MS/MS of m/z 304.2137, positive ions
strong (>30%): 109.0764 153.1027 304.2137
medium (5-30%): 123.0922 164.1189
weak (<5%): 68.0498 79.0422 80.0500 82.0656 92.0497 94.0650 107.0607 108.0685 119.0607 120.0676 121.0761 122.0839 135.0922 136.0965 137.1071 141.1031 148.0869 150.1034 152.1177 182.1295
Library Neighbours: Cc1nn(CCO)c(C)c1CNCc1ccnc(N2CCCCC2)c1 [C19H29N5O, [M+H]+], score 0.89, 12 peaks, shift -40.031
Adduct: [M+H]+
Formula: C16H25N5O
Precursor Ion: C16H26N5O+
Smiles: Cc1nn(CCO)c(C)c1CNCc1ccnc(N(C)C)c1
Name: 2-{4-[({[2-(dimethylamino)pyridin-4-yl]methyl}amino)methyl]-3,5-dimethyl-1H-pyrazol-1-yl}ethan-1-ol
Instrument: Bruker timsTOF Pro 2
Collision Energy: 20/40/60 eV combined
Ccs: 163.7
